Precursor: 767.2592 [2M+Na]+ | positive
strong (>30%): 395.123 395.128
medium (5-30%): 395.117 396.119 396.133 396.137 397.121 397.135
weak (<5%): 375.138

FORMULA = C16H24N2O6S
INSTRUMENT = Bruker timsTOF Pro 2
COLLISION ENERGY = 20 eV
